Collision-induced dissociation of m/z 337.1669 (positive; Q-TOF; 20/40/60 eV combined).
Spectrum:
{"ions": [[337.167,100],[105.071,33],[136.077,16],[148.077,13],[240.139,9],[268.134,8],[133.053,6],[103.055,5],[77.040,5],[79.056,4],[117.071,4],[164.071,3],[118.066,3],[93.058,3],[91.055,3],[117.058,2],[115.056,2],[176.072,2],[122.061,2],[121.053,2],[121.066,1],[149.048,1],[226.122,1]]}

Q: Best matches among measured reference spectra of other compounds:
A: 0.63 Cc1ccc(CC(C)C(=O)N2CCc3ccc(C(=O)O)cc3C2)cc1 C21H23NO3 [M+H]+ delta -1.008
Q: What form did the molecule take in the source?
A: [M+H]+
Q: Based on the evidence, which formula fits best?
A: C19H20N4O2
Q: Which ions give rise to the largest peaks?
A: 148.077 C9H10NO+; 136.077 C8H10NO+; 105.071 C8H9+
Q: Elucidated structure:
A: COc1ccc(N(CCc2ccccc2)C(=O)Cn2cncn2)cc1
